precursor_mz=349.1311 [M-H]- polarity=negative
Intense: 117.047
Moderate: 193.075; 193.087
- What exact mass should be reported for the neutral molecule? 350.1379
- Formula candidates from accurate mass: C19H18N4O3 (+1.4 ppm), C16H25ClF2N2S (-3.2 ppm), C10H23N8O2PS (-5.3 ppm); 75 CHNOPSFCl formulas within 10 ppm
- Formula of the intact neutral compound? C19H18N4O3
- Exercise: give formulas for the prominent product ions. 117.047 C7H5N2-
- functional_groups: amide; benzene ring; morpholine; imidazole
- What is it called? 4-[4-(1H-1,3-benzodiazol-1-yl)benzoyl]morpholine-3-carboxamide
- Give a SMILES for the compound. NC(=O)C1COCCN1C(=O)c1ccc(-n2cnc3ccccc32)cc1
- Instrument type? Bruker timsTOF Pro 2
- Which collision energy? 60 eV
- CCS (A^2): 190.9
